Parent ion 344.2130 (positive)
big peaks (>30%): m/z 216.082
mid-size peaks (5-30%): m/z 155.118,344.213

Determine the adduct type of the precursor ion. [M+H]+. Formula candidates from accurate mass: C20H26FN3O (-0.8 ppm), C12H30FN5O3S (+1.1 ppm), C12H28ClF2N7 (-1.6 ppm), C23H25N3 (+2.6 ppm), C11H29N5O7 (-2.8 ppm); 11 CHNOPSFCl formulas within 5 ppm. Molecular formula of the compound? C20H26FN3O. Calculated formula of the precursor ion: C20H27FN3O+. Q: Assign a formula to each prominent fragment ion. 216.082 C13H11FNO+, 155.118 C8H15N2O+. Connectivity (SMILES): CCCN1CCN(C(=O)c2cc(-c3ccc(F)cc3)cn2CC)CC1. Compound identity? 1-[1-ETHYL-4-(4-FLUOROPHENYL)-1H-PYRROLE-2-CARBONYL]-4-PROPYLPIPERAZINE. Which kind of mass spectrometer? Orbitrap ID-X. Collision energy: NCE 20%.
